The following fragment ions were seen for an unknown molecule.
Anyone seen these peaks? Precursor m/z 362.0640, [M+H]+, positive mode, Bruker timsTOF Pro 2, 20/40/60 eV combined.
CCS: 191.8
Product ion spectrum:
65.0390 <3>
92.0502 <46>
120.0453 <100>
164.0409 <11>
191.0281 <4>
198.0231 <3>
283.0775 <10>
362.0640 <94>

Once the [M+H]+ adduct is accounted for, M = 362.0640 - 1.0073 = 361.0567 Da.
Taking C16H15N3O3S2 from the 128 candidates at 10 ppm (+3.4 ppm error, RDBE 11).
Fragment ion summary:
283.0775 C15H13N3OS+, loss of CH3O2S
191.0281 C9H7N2OS+, loss of C7H9NO2S
164.0409 C8H8N2S+, loss of C8H8NO3S
120.0453 C7H6NO+, loss of C9H10N2O2S2
92.0502 C6H6N+, loss of C10H10N2O3S2
Everything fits Cc1nc2ccc(NC(=O)c3cccc(NS(C)(=O)=O)c3)cc2s1, a C16H15N3O3S2 molecule.
